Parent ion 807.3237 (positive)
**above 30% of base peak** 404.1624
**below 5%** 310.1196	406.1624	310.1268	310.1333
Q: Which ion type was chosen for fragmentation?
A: [2M+H]+
Q: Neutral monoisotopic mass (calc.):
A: 403.1566
Q: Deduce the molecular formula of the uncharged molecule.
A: C20H25N3O4S
Q: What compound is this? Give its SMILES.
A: NS(=O)(=O)N1CCC(C(=O)NCc2ccccc2COc2ccccc2)CC1
Q: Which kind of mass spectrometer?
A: Bruker timsTOF Pro 2
Q: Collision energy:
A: 20 eV
Q: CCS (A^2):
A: 282.0
